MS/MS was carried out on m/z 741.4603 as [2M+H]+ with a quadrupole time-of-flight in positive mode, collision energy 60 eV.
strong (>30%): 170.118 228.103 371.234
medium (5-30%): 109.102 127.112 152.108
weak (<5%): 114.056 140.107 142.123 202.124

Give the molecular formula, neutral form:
C22H30N2O3
Q: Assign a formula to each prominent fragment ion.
371.234 C22H31N2O3+; 228.103 C14H14NO2+; 170.118 C9H16NO2+
Functional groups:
amide; alcohol; methoxy; benzene ring; indole; pyrrolidine
Elucidated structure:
CCCC1(CO)CCN(C(=O)c2c(C)n(C3CC3)c3ccc(OC)cc23)C1
